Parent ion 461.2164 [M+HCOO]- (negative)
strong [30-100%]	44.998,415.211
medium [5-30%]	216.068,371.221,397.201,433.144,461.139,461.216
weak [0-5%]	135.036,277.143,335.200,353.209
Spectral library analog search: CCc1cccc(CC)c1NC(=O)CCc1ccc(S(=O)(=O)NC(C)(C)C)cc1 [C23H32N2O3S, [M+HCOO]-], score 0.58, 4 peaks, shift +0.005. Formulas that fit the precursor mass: C12H30ClFN10O3 (+1.7 ppm), C24H32O6 (-4.1 ppm), C15H29ClN10O2 (+4.4 ppm), C14H29N10O3P (+4.9 ppm); 51 CHNOPSFCl formulas within 5 ppm. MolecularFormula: C24H32O6. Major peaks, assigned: 415.211 C24H31O6-, 397.201 C24H29O5-, 371.221 C23H31O4-. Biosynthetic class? Terpenoids; Steroids. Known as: Arenobufagin. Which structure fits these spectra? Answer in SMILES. CC12CCC(O)CC1CCC1C2C(O)C(=O)C2(C)C(c3ccc(=O)oc3)CCC12O. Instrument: Orbitrap ID-X. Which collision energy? stepped or merged NCE 20/30/60.
